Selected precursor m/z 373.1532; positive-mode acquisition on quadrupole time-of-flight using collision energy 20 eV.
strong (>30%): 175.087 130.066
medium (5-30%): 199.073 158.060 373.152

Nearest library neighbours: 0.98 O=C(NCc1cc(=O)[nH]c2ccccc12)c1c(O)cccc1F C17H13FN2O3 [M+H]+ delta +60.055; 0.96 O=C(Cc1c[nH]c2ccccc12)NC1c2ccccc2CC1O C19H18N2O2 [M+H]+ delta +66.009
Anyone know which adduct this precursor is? [M+H]+
Neutral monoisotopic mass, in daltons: 372.1449
Formulas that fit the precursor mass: C23H23ClF2 (+0.8 ppm), C21H19F3N2O (+2.6 ppm), C11H20N10O3S (+5.0 ppm), C15H29FO5S2 (+5.0 ppm), C18H28O4S2 (+8.1 ppm); 93 CHNOPSFCl formulas within 10 ppm
Which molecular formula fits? C21H19F3N2O
Annotate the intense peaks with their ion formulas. 199.073 C11H10F3+, 175.087 C10H11N2O+, 158.060 C10H8NO+, 130.066 C9H8N+
Are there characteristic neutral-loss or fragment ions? 130.066 = indolylmethyl (quinolinium)
Please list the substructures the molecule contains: amide, benzene ring, indole, trifluoromethyl
In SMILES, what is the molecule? O=C(Cc1c[nH]c2ccccc12)NC1(c2cccc(C(F)(F)F)c2)CCC1
Compound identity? 2-(1H-indol-3-yl)-N-{1-[3-(trifluoromethyl)phenyl]cyclobutyl}acetamide
